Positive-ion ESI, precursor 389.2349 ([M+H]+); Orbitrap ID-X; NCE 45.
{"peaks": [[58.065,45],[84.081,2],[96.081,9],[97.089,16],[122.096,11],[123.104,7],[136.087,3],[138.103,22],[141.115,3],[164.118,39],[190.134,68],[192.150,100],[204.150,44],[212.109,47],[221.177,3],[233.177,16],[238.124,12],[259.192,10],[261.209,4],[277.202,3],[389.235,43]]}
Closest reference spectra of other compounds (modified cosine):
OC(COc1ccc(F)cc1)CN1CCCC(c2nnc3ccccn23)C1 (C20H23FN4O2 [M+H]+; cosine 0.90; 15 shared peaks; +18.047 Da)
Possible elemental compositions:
C21H29FN4O2 (+0.4 ppm), C16H32F4N4S (-2.0 ppm), C15H35Cl2FN6 (-2.1 ppm), C19H34FN2O3P (-3.8 ppm); 27 CHNOPSFCl formulas within 5 ppm
What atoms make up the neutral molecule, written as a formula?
C21H29FN4O2
Structure, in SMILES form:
OC(COc1ccccc1F)CN1CCCC(c2nnc3n2CCCCC3)C1
